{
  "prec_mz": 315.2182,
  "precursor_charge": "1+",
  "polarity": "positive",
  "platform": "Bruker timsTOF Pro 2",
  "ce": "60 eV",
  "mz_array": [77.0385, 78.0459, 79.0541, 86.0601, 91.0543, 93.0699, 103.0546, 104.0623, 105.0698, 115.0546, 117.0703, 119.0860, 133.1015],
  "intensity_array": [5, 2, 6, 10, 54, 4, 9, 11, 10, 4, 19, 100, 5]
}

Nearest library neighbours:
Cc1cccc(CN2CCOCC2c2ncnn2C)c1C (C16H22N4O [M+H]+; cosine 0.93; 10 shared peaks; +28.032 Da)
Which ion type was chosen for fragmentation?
[M+H]+
Anyone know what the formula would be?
C18H26N4O
Annotated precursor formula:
C18H27N4O+
Do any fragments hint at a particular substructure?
91.0543 = benzyl/tropylium; 77.0385 = phenyl
SMILES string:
CCc1ccc(C(NC(=O)CCCn2cncn2)C(C)C)cc1
